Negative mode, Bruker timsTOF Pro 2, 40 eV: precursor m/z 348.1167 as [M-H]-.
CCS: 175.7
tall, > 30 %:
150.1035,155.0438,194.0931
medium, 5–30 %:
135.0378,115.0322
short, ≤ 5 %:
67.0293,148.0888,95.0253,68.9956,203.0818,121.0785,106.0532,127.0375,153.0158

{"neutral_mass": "349.1238", "precursor_ion": "C17H16F2N3O3-", "fragments": "194.0931 C9H12N3O2-, 150.1035 C8H12N3-, 67.0293 C3H3N2-", "formula": "C17H17F2N3O3", "rdbe": "10", "groups": "carboxylic acid, amide, benzene ring, piperidine, pyrazole, aryl fluoride", "smiles": "O=C(O)c1cn[nH]c1C1CCCCN1C(=O)Cc1cccc(F)c1F"}
